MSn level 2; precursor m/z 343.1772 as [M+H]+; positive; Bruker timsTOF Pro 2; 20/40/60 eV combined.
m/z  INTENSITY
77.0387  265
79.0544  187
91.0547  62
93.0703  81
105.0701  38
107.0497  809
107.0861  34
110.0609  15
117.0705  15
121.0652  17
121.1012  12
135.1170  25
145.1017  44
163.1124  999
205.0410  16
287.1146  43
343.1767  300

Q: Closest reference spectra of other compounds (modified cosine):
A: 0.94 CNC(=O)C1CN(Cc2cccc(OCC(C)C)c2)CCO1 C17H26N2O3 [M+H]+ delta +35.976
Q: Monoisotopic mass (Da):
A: 342.1692
Q: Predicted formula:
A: C18H22N4O3
Q: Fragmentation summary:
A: 163.1124 C11H15O+, 107.0497 C7H7O+, 77.0387 C6H5+
Q: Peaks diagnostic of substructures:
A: 91.0547 = benzyl/tropylium; 77.0387 = phenyl
Q: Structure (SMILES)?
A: CC(C)COc1cccc(Cn2cnc3c2c(=O)n(C)c(=O)n3C)c1
